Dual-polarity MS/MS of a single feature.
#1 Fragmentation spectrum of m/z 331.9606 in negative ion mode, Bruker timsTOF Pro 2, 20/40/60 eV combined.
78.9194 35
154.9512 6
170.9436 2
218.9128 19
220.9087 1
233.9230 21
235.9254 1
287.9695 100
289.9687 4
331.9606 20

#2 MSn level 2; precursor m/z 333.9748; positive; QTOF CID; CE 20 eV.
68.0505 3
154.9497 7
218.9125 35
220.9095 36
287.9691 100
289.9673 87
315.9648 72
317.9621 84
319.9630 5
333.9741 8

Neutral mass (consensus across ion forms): 332.9679 from 331.9606 as [M-H]-, 332.9675 from 333.9748 as [M+H]+
Q: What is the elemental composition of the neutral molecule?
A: C11H12BrNO4S
Q: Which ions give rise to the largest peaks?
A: from the [M-H]- precursor, 287.9695 C10H11BrNO2S-; 233.9230 C6H5BrNO2S-; 218.9128 C6H4BrO2S-; 154.9512 C6H4Br-; 78.9194 Br-
Q: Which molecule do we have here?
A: 1-(4-bromobenzenesulfonyl)pyrrolidine-3-carboxylic acid
Q: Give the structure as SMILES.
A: O=C(O)C1CCN(S(=O)(=O)c2ccc(Br)cc2)C1
